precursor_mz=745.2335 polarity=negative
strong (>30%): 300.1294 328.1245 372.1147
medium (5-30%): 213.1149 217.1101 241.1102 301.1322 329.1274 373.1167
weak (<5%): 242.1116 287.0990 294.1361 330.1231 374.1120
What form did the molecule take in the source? [2M-H]-. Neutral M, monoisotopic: 373.1209. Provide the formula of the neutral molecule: C17H19N5O3S. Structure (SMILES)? Cc1cc(C(=O)NCCc2nc(C(=O)O)cs2)c2cnn(C(C)C)c2n1. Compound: 2-(2-{[6-methyl-1-(propan-2-yl)-1H-pyrazolo[3,4-b]pyridin-4-yl]formamido}ethyl)-1,3-thiazole-4-carboxylic acid. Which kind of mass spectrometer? Bruker timsTOF Pro 2. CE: stepped 20/40/60 eV. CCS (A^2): 269.0.
